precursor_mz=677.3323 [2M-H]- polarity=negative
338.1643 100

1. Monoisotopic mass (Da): 339.1695
2. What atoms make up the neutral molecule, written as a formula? C18H21N5O2
3. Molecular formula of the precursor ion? C36H41N10O4-
4. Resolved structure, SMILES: CC1CC1C(=O)NC1CCN(C(=O)c2ccc(-c3ncn[nH]3)cc2)C1
5. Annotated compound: 2-methyl-N-{1-[4-(1H-1,2,4-triazol-5-yl)benzoyl]pyrrolidin-3-yl}cyclopropane-1-carboxamide
6. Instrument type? Bruker timsTOF Pro 2
7. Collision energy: stepped 20/40/60 eV
8. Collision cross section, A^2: 259.9
